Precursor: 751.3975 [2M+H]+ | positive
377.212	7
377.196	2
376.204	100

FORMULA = C23H25N3O2
PRECURSOR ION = C46H51N6O4+
FRAGMENTS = 376.204 C23H26N3O2+
RDBE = 13
GROUPS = amide, methoxy, secondary amine, benzene ring, indole, pyrrolidine
SMILES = COc1ccc(C(CNC(=O)C23CC(CN2)C3)c2c[nH]c3ccccc23)cc1
INSTRUMENT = Bruker timsTOF Pro 2
COLLISION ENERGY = 20 eV
CCS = 276.9
